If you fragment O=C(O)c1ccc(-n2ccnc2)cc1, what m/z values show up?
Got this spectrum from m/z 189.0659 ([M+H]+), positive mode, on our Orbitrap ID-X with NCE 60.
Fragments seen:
91.054, 1.00
117.057, 0.35
104.049, 0.25
65.038, 0.20
118.065, 0.15
42.034, 0.10
145.076, 0.08
148.039, 0.08
134.060, 0.06
143.060, 0.06
189.066, 0.05
116.049, 0.05
95.049, 0.05
144.056, 0.04
89.038, 0.03
144.068, 0.02
